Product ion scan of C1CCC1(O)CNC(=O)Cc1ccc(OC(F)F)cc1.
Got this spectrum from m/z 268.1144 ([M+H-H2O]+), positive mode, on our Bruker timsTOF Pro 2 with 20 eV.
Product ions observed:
- >30%: 84.0811 [C5H10N+]; 157.0464 [C8H7F2O+]; 268.1151 [C14H16F2NO2+]
- 5-30%: 67.0548 [C5H7+]; 202.0683 [C9H10F2NO2+]
